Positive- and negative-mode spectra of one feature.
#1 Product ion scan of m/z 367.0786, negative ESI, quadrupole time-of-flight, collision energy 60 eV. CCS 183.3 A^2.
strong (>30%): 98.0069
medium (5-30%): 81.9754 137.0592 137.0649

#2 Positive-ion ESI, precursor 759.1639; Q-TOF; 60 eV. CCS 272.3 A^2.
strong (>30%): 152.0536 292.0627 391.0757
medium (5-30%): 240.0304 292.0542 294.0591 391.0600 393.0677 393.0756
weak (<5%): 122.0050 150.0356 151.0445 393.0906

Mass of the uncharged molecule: 368.0859 from 367.0786 as [M-H]-; 368.0873 from 759.1639 as [2M+Na]+.
Formula	C16H20N2O4S2
Fragments	from the [2M+Na]+ precursor, 391.0757 C16H20N2NaO4S2+; 240.0304 C8H11NNaO4S+; 152.0536 C8H10NS+; 150.0356 C6H9NNaS+
Smiles	COc1cc(OC)cc(S(=O)(=O)NC(c2ncc(C)s2)C2CC2)c1
Name	N-[cyclopropyl(5-methyl-1,3-thiazol-2-yl)methyl]-3,5-dimethoxybenzene-1-sulfonamide
